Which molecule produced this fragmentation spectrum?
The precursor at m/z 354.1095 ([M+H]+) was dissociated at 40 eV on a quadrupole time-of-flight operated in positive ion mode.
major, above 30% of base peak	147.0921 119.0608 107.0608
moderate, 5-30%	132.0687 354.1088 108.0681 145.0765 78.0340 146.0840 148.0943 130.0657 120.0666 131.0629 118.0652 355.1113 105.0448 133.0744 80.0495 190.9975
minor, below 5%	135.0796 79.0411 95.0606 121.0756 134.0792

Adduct [M+H]+ -> M = 354.1095 - 1.0073 = 353.1022 Da
92 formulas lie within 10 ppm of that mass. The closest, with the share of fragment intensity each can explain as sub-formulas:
C11H12F5N7O -0.4 ppm, 98%
C11H15N9O3S +1.0 ppm, 98%
C9H17F2N9S2 +1.7 ppm, 98%
C16H17F2N3O2S +3.6 ppm, 98%
The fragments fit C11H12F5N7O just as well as C16H17F2N3O2S, but the true formula is C16H17F2N3O2S (+3.6 ppm, RDBE 9).
Candidate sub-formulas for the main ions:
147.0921 C9H11N2+, loss of C7H7F2NO2S
145.0765 C9H9N2+, loss of C7H9F2NO2S
132.0687 C8H8N2+, loss of C8H10F2NO2S
119.0608 C7H7N2+, loss of C9H11F2NO2S
108.0681 C6H8N2+, loss of C10H10F2NO2S
107.0608 C6H7N2+, loss of C10H11F2NO2S
78.0340 C5H4N+, loss of C11H14F2N2O2S
Observed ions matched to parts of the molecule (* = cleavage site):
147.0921 *C1CCN(c2ccccn2)C1
145.0765 *C1CCN(c2ccccn2)C1
132.0687 *CCN(C*)c1ccccn1
78.0340 *c1ccccn1
Spectrum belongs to 2,4-difluoro-5-methyl-N-[1-(pyridin-2-yl)pyrrolidin-3-yl]benzene-1-sulfonamide (C16H17F2N3O2S); structure given as Cc1cc(S(=O)(=O)NC2CCN(c3ccccn3)C2)c(F)cc1F.
